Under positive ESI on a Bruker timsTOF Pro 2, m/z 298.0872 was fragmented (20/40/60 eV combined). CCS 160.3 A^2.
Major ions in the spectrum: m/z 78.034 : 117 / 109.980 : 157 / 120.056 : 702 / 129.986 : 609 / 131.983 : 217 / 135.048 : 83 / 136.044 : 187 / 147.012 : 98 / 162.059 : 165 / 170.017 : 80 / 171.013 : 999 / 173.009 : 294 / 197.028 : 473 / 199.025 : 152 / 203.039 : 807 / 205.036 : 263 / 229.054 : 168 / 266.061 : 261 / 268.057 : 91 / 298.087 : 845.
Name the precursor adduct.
[M+H]+
Top-ranked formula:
C12H13ClFN5O
Which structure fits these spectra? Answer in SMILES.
COC1CC(c2ncn[nH]2)N(c2ncc(Cl)cc2F)C1
